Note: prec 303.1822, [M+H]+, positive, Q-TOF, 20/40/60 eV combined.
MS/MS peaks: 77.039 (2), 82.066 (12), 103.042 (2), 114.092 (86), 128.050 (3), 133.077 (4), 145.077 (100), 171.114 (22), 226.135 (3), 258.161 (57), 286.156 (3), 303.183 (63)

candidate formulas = C9H22N10S (-0.1 ppm), C16H22N4O2 (+2.1 ppm), C14H27N2O3P (-3.3 ppm), C15H26O6 (+6.6 ppm), C9H19FN10O (+7.2 ppm); 16 CHNOPSFCl formulas within 10 ppm
formula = C16H22N4O2
fragments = 258.161 C15H20N3O+, 171.114 C8H15N2O2+, 145.077 C9H9N2+, 114.092 C6H12NO+, 82.066 C5H8N+
neutral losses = CH3NO (formamide (or NH3 + CO)) to 258.161
groups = amide, methoxy, tertiary amine, benzene ring, pyrrolidine, imidazole
smiles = COCC1(C(N)=O)CCCN1Cc1nc2ccccc2n1C
